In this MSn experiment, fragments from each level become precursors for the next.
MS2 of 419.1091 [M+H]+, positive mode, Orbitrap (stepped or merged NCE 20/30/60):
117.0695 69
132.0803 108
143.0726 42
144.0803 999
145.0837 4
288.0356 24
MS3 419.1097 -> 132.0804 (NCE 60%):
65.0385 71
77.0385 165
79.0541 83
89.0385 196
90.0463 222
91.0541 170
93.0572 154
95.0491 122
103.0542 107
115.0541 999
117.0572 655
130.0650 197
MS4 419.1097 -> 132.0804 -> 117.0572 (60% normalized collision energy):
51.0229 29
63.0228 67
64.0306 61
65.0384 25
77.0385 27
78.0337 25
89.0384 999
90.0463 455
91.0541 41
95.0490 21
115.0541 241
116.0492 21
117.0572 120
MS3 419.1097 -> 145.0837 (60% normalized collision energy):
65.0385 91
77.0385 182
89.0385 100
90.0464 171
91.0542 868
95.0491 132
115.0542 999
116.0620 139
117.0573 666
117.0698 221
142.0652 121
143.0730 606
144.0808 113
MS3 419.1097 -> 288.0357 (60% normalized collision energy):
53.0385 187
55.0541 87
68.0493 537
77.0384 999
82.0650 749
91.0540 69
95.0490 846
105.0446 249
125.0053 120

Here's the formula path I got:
C20H23N2O4S2+ -(C11H13NO4S2)-> C9H10N+ -(CH3)-> C8H7N+
C20H23N2O4S2+ -(C9H9N)-> C11H14NO4S2+
Formula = C20H22N2O4S2
Smiles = S1(=O)(=O)CC(NCCc2c[nH]c3ccccc23)C(S(=O)(=O)c2ccccc2)C1
